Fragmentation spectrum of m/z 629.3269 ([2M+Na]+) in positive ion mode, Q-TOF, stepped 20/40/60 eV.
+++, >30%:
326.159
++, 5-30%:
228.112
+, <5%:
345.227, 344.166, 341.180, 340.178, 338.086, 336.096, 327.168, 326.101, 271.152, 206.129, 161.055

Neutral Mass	303.1695
Formula	C15H21N5O2
Smiles	Cc1[nH]nc(C(=O)NC2CCCC2Oc2cnn(C)c2)c1C
Name	4,5-dimethyl-N-[(1S,2R)-2-[(1-methyl-1H-pyrazol-4-yl)oxy]cyclopentyl]-1H-pyrazole-3-carboxamide
